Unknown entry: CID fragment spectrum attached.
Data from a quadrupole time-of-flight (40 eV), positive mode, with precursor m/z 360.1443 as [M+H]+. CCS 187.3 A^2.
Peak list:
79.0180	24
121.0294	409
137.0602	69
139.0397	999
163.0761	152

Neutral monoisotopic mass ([M+H]+): 360.1443 - 1.0073 = 359.1370 Da
Within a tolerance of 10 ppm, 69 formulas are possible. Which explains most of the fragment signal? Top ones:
C19H21NO6 +0.4 ppm, 100%
C12H21N7O4S -1.5 ppm, 100%
C14H22ClN5O4 +2.8 ppm, 100%
C20H17N5O2 -3.3 ppm, 100%
Fragments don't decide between C19H21NO6 and C20H17N5O2 here. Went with C19H21NO6 (+0.4 ppm, RDBE 10).
Working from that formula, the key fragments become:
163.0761 C10H11O2+, loss of C9H11NO4
139.0397 C7H7O3+, loss of C12H15NO3
137.0602 C8H9O2+, loss of C11H13NO4
121.0294 C7H5O2+, loss of C12H17NO4
Taken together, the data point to COc1ccc2c(c1)OCC(C(=O)N(C)Cc1cc(C(=O)O)c(C)o1)C2 (C19H21NO6).
